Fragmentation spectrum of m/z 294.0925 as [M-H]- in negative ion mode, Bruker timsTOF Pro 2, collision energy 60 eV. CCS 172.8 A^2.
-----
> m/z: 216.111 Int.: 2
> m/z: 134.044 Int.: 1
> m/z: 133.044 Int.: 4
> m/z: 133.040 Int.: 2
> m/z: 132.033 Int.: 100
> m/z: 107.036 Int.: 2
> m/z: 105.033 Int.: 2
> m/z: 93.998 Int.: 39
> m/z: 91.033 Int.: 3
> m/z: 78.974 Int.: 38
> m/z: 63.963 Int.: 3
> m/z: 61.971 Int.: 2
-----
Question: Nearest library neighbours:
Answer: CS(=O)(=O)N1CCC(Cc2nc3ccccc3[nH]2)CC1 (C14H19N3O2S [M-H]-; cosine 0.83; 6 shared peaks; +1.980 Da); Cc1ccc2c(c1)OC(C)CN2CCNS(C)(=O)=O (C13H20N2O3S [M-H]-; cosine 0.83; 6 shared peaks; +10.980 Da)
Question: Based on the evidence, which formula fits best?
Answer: C13H17N3O3S
Question: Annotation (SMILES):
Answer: o1c(N2CCCC(NS(C)(=O)=O)C2)nc2ccccc12
Question: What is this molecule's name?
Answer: N-[1-(1,3-benzoxazol-2-yl)piperidin-3-yl]methanesulfonamide
